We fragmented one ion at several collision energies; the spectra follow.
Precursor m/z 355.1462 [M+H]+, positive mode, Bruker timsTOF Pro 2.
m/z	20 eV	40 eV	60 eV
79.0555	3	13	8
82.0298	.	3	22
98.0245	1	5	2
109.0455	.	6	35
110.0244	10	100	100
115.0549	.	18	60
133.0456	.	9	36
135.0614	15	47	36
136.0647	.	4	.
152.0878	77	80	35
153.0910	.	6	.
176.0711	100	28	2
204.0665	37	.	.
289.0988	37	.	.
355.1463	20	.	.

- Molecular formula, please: C20H19FN2O3
- SMILES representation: O=C(CN1C(=O)C2C3C=CC(C3)C2C1=O)NC1(c2ccc(F)cc2)CC1
- Which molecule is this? 2-{3,5-dioxo-4-azatricyclo[5.2.1.0,2,6]dec-8-en-4-yl}-N-[1-(4-fluorophenyl)cyclopropyl]acetamide
